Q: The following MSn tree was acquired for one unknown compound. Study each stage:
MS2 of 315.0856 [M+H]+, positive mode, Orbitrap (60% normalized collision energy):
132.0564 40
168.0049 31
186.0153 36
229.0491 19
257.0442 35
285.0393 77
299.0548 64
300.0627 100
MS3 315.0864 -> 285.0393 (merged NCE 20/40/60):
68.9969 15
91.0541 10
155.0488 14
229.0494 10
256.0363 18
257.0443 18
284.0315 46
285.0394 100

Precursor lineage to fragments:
C17H15O6+ -(C2H6)-> C15H9O6+
Formula: C17H14O6
Class: Phenylpropanoids and polyketides / Isoflavonoids
Np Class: Shikimates and Phenylpropanoids > Isoflavonoids > Isoflavones
Name: Irisolidone
Smiles: COc1ccc(-c2coc3cc(O)c(OC)c(O)c3c2=O)cc1
Reported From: Pueraria montana, Iris tingitana, Wisteria brachybotrys, Iris pseudopumila and 4 more
